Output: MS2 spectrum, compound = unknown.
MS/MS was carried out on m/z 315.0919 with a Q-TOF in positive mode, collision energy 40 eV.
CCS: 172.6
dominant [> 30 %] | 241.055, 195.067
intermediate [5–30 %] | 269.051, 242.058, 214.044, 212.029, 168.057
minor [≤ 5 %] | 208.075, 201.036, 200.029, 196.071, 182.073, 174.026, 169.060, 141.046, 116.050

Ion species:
[M+H]+
Parent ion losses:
C2H6O (ethanol) to 269.051
Provide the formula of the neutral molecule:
C15H14N4O2S
Report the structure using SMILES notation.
CCOC(=O)CSc1ncnc2c1cnn2-c1ccccc1
Structure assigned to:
ethyl 2-({1-phenyl-1H-pyrazolo[3,4-d]pyrimidin-4-yl}sulfanyl)acetate
